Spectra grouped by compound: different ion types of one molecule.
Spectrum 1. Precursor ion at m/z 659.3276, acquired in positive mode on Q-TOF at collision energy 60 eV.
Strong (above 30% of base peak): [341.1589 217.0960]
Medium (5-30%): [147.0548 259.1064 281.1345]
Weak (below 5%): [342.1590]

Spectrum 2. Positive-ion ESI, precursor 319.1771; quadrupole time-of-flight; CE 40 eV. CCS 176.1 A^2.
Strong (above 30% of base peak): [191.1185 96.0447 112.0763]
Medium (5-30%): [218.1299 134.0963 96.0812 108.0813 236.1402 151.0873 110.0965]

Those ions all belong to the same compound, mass 318.1692 from 659.3276 as [2M+Na]+, 318.1698 from 319.1771 as [M+H]+.
1. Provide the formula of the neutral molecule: C16H22N4O3
2. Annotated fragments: from the [2M+Na]+ precursor, 341.1589 C16H22N4NaO3+; 217.0960 C12H13N2O2+; 147.0548 C8H7N2O+
3. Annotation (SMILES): Cc1cc(CN2CCCC(O)(Cc3nc(C4CC4)no3)C2)on1
